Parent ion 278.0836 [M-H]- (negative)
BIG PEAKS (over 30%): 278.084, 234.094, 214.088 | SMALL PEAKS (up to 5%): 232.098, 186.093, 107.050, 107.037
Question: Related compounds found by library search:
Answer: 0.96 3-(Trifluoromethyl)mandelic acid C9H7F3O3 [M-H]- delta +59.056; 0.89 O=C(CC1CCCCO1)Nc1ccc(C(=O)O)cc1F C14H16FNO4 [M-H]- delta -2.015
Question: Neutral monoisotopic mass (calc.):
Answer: 279.0907
Question: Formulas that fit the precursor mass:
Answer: C14H14FNO4 (+0.7 ppm), C7H11F2N7O3 (+6.2 ppm), C14H17NO3S (-7.3 ppm), C11H14N5O2P (+8.5 ppm); 29 CHNOPSFCl formulas within 10 ppm
Question: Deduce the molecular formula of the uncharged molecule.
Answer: C14H14FNO4
Question: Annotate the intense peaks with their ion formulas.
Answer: 234.094 C13H13FNO2-; 214.088 C13H12NO2-; 186.093 C12H12NO-
Question: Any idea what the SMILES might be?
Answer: O=C(O)c1ccc(NC(=O)C2CC3CCC2O3)c(F)c1
Question: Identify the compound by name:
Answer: 3-fluoro-4-{7-oxabicyclo[2.2.1]heptane-2-amido}benzoic acid
Question: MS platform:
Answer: Bruker timsTOF Pro 2
Question: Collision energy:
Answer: 20 eV
Question: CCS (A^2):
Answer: 169.6
